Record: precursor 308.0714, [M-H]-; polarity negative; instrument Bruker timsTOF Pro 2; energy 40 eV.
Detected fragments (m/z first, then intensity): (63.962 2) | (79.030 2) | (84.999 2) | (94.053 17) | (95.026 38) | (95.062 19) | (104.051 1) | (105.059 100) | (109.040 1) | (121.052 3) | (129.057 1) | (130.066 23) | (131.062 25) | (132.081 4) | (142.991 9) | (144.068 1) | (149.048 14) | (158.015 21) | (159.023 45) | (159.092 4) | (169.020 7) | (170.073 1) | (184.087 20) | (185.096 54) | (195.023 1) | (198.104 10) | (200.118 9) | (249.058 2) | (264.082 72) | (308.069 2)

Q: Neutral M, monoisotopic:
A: 309.0783
Q: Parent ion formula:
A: C13H14N3O4S-
Q: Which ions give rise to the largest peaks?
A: 264.082 C12H14N3O2S-, 159.023 C5H7N2O2S-, 158.015 C5H6N2O2S-, 105.059 C7H7N-, 95.062 C5H7N2-
Q: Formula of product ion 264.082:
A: C12H14N3O2S-
Q: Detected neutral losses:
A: CO2 (carbon dioxide) to 264.082
Q: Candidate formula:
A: C13H15N3O4S
Q: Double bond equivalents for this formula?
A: 8
Q: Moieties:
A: carboxylic acid; aniline nitrogen; sulfonamide; benzene ring; imidazole
Q: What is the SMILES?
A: Cc1cc(NS(=O)(=O)c2cn(C)c(C)n2)ccc1C(=O)O
